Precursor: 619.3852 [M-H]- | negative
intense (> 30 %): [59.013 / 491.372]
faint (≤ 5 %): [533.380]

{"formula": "C35H56O9", "fragments": "491.372 C30H51O5-, 59.013 C2H3O2-", "rdbe": "8", "np_class": "Terpenoids / Triterpenoids / Dammarane and Protostane triterpenoids", "smiles": "C=C(C)C(O)CCC(C)(O)C1(O)CCC2(C)C1C(OC(C)=O)CC1C3(C)CCC(OC(=O)CC(=O)O)C(C)(C)C3CCC12C", "reported_from": "Betula pendula", "instrument": "Orbitrap ID-X", "collision_energy": "20% (normalized)"}
